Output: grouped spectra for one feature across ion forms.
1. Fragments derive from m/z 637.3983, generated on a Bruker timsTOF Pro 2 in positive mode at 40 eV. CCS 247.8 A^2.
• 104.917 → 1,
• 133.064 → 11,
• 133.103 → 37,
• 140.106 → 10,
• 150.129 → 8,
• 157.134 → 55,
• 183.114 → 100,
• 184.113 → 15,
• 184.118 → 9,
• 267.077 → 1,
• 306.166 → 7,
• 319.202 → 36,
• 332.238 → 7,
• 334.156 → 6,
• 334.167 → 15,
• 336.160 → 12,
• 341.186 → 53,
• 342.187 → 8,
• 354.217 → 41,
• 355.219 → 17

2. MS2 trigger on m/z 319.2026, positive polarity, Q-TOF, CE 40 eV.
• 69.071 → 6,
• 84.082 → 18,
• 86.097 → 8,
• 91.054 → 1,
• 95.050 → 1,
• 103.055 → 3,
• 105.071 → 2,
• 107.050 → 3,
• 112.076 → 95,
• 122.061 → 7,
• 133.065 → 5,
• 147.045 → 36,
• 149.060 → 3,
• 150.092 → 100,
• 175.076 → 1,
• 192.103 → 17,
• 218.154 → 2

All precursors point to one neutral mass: 318.1955 from 637.3983 as [2M+H]+; 318.1953 from 319.2026 as [M+H]+.
So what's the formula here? C18H26N2O3
Annotate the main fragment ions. from the [2M+H]+ precursor, 319.202 C18H27N2O3+; 183.114 C9H15N2O2+; 157.134 C8H17N2O+; 133.103 C10H13+; 133.064 C9H9O+
Write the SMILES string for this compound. CCOc1ccccc1C(CC(=O)N1CCCCC1)NC(C)=O
